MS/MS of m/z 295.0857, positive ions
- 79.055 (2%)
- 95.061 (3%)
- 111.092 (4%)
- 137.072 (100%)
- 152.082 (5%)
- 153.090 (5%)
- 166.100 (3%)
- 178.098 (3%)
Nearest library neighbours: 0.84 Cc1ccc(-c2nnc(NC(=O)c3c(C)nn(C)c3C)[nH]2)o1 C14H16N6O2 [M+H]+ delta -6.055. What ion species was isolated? [M+H]+. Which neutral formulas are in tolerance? C12H14N4O3S (-0.8 ppm), C10H8F2N8O (-1.7 ppm), C13H15N2O4P (+5.0 ppm), C12H17ClF2N2S (+5.2 ppm), C10H19N2O4PS (-6.4 ppm); 50 CHNOPSFCl formulas within 10 ppm. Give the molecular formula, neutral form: C12H14N4O3S. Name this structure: 2-{[(1,3,5-trimethyl-1H-pyrazol-4-yl)formamido]methyl}-1,3-thiazole-4-carboxylic acid. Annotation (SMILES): Cc1nn(C)c(C)c1C(=O)NCc1nc(C(=O)O)cs1. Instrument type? Bruker timsTOF Pro 2. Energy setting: 40 eV. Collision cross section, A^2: 166.4.
